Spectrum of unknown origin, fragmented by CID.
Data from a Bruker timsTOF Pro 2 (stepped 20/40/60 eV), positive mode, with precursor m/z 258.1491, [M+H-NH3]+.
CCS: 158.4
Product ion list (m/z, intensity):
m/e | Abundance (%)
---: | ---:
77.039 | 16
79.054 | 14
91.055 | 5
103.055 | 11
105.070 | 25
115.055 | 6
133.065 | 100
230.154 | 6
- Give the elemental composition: C16H22N2O2
- Identify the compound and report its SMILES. CCc1ccccc1C(=O)NC1(C(N)=O)CCCCC1
